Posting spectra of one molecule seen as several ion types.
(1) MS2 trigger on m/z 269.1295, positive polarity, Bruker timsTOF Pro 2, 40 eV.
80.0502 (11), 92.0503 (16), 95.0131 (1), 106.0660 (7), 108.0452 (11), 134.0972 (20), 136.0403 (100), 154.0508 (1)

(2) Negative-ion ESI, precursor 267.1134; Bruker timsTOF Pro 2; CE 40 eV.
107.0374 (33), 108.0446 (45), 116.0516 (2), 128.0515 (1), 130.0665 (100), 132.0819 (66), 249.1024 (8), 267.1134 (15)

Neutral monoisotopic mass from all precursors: 268.1222 from 269.1295 as [M+H]+, 268.1207 from 267.1134 as [M-H]-.
Question: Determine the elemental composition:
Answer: C16H16N2O2
Question: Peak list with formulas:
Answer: from the [M-H]- precursor, 249.1024 C16H13N2O-, 132.0819 C9H10N-, 130.0665 C9H8N-, 108.0446 C6H6NO-, 107.0374 C6H5NO-
Question: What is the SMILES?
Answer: Cc1cc(=O)c(C(=O)N2CC(C)c3ccccc32)c[nH]1
Question: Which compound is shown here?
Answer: 2-methyl-5-(3-methyl-2,3-dihydro-1H-indole-1-carbonyl)-1,4-dihydropyridin-4-one
